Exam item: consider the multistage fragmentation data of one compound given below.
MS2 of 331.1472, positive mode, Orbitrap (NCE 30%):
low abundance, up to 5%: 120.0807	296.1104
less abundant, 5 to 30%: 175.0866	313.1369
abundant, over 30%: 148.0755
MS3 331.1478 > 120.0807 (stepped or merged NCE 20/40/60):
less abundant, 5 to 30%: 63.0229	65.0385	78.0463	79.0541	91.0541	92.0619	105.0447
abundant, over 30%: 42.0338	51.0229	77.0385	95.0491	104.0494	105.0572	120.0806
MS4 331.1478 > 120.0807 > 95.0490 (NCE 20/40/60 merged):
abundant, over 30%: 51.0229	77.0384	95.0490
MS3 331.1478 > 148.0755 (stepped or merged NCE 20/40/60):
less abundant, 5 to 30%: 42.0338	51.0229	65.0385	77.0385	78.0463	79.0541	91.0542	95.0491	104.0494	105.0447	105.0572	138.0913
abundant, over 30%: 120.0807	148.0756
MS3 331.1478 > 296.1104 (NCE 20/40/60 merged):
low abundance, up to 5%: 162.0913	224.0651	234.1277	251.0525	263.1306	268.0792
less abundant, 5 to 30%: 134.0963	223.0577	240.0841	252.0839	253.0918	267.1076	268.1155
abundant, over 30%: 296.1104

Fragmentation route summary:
C18H23N2O2S+ -(C10H13NO2S)-> C8H10N+
C18H23N2O2S+ -(C9H13NOS)-> C9H10NO+
C18H23N2O2S+ -(H5NO)-> C18H18NOS+
- Name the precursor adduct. [M+H]+
- Proposed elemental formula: C18H22N2O2S
- Annotated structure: CN(C)c1cccc(C(=O)NCC2(O)CCCc3sccc32)c1
